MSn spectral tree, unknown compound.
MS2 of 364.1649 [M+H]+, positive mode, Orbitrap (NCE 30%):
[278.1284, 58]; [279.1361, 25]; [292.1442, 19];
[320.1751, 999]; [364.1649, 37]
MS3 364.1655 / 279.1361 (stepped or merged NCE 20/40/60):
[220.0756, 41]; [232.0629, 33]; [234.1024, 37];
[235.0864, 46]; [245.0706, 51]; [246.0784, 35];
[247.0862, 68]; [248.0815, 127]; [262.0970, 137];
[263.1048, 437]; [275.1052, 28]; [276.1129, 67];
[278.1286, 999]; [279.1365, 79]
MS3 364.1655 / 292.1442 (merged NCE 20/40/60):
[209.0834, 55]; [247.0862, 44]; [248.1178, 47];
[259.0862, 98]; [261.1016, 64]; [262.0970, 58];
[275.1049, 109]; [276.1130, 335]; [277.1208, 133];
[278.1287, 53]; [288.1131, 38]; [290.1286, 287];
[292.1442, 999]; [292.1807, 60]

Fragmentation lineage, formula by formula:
C21H22N3O3+, minus C4H5O2 gives C17H17N3O+
C21H22N3O3+, minus C3H4O2 gives C18H18N3O+
Q: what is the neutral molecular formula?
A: C21H21N3O3
Q: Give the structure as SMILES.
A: CNc1ncc(-c2ccc3c(=O)c(C(=O)O)cn(C4CC4)c3c2C)cc1C
Q: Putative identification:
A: Ozenoxacin
